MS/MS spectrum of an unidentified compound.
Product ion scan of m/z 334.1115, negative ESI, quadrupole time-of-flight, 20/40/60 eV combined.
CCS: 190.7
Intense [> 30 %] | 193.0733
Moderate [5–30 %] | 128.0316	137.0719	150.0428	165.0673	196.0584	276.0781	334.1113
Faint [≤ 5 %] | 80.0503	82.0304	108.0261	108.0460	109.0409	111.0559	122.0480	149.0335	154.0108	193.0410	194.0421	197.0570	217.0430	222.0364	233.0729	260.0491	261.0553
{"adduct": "[M-H]-", "formula": "C15H15F2N5O2", "groups": "amide; lactam; benzene ring; aryl fluoride", "smiles": "Cc1c(NC(=O)C2CC(=O)N(c3cc(F)cc(F)c3)C2)nnn1C"}
